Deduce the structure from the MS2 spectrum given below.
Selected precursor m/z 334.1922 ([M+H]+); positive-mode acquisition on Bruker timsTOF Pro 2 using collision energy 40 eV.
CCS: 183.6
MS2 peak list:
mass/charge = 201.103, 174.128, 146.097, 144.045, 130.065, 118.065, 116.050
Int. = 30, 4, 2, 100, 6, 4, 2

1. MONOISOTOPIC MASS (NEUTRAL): 333.1841
2. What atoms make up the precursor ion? C21H24N3O+
3. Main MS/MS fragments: 201.103 C12H13N2O+; 144.045 C9H6NO+; 130.065 C9H8N+
4. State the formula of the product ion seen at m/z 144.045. C9H6NO+
5. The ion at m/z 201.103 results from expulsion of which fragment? C9H11N
6. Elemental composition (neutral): C21H23N3O
7. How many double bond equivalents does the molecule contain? 12
8. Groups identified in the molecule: amide; tertiary amine; benzene ring; indole
9. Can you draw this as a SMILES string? O=C(NCCCN1CCc2ccccc2C1)c1cc2ccccc2[nH]1
